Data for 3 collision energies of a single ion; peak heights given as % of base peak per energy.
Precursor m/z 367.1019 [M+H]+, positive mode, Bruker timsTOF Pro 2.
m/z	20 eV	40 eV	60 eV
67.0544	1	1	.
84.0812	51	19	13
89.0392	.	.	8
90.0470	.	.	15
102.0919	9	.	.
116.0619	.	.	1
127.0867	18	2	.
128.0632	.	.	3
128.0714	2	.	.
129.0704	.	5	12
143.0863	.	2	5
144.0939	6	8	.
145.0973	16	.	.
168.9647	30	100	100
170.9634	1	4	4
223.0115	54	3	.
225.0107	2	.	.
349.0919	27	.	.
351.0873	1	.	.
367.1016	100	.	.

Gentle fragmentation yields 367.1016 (C17H24BrN2O2+) as the main ion, while stronger fragmentation makes 168.9647 (C7H6Br+) the main ion.
Formula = C17H23BrN2O2
Smiles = CC1(O)CCN(C(=O)NC(c2ccc(Br)cc2)C2CCC2)C1
